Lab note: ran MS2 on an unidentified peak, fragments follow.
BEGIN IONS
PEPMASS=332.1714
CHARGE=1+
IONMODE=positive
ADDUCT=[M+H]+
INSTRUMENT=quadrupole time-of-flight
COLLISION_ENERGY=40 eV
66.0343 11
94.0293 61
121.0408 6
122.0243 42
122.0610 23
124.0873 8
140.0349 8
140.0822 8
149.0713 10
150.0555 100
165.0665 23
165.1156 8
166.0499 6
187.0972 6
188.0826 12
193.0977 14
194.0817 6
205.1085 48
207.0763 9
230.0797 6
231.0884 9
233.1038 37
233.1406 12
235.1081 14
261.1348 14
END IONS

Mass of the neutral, [M+H]+ basis: 332.1714 - 1.0073 = 331.1641 Da
My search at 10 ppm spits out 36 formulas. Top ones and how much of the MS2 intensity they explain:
C16H21N5O3 -1.0 ppm, 100%
C11H22ClN9O +1.6 ppm, 87%
C10H22N9O2P +2.2 ppm, 97%
C14H26N3O4P -5.9 ppm, 92%
Result: C16H21N5O3 explains the most MS/MS signal at -1.0 ppm, RDBE 9.
So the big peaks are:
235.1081 C12H15N2O3+, loss of C4H7N3
193.0977 C10H13N2O2+, loss of C6H9N3O
165.0665 C8H9N2O2+, loss of C8H13N3O
150.0555 C8H8NO2+, loss of C8H14N4O
122.0610 C7H8NO+, loss of C9H14N4O2
122.0243 C6H4NO2+, loss of C10H18N4O
94.0293 C5H4NO+, loss of C11H18N4O2
Fragment-to-structure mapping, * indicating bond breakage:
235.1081 *C1CN(C(=O)c2ccnc(OCC)c2)CCO1
165.0665 *N(*)C(=O)c1ccnc(OCC)c1
150.0555 *C(=O)c1ccnc(OCC)c1
122.0610 *c1ccnc(OCC)c1
It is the C16H21N5O3 compound drawn as CCOc1cc(C(=O)N2CCOC(c3nc(CC)n[nH]3)C2)ccn1.
Stereochemistry: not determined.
